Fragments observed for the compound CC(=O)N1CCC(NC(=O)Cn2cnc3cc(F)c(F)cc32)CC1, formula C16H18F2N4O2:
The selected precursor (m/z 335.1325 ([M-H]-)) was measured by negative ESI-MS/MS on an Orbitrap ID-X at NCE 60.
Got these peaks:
m/z: 41.9981; Int: 2 CNO-
m/z: 113.0203; Int: 100
m/z: 125.0719; Int: 2 C6H9N2O-
m/z: 127.0295; Int: 6 C8H3N2-
m/z: 128.0312; Int: 11
m/z: 138.0155; Int: 25 C7H2F2N-
m/z: 140.0310; Int: 2
m/z: 145.0202; Int: 4 C8H2FN2-
m/z: 147.0358; Int: 14 C8H4FN2-
m/z: 153.0264; Int: 46 C7H3F2N2-
m/z: 157.0098; Int: 2
m/z: 165.0262; Int: 7 C8H3F2N2-
m/z: 166.0342; Int: 14 C8H4F2N2-
m/z: 167.0420; Int: 46 C8H5F2N2-
m/z: 183.0370; Int: 4
